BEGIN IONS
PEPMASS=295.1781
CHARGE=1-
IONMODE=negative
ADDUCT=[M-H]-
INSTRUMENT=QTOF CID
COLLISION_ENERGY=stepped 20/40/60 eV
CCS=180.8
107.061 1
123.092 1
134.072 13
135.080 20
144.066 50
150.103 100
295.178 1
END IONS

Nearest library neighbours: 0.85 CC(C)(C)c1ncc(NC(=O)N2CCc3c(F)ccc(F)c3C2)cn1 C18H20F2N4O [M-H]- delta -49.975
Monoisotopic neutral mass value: 296.1848
Top-ranked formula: C14H24N4O3
Composition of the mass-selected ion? C14H23N4O3-
Peak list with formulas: 150.103 C8H12N3-, 144.066 C6H10NO3-, 134.072 C7H8N3-
Name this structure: 1-(2-tert-butylpyrimidin-5-yl)-3-(1-hydroxy-4-methoxybutan-2-yl)urea
Suggested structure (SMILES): COCCC(CO)NC(=O)Nc1cnc(C(C)(C)C)nc1
